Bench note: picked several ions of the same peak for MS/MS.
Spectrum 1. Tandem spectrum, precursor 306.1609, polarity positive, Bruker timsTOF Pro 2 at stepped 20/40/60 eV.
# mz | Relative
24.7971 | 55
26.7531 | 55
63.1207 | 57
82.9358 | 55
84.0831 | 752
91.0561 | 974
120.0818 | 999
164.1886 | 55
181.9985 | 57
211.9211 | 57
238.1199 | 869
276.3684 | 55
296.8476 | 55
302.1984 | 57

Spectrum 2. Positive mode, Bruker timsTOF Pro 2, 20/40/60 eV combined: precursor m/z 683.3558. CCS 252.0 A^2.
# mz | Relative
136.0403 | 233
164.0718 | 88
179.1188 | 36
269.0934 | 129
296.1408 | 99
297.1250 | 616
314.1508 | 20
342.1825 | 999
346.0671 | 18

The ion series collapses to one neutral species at 341.1748 from 306.1609 as [M+H-2H2O]+; 341.1743 from 683.3558 as [2M+H]+.
formula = C19H23N3O3
fragments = from the [M+H-2H2O]+ precursor, 120.0818 C8H10N+; 91.0561 C7H7+
smiles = CCNC(=O)c1ccc(C)c(NC(=O)c2ccc(C)nc2OCC)c1
